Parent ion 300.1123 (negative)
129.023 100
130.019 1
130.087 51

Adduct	[M-H]-
Formula	C13H20ClN3O3
Fragments	130.087 C6H12NO2-, 129.023 C5H6ClN2-
Smiles	Cc1nn(CC(=O)NC(CC(C)C)C(=O)O)c(C)c1Cl
Instrument	Bruker timsTOF Pro 2
Collision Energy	60 eV
Ccs	175.1
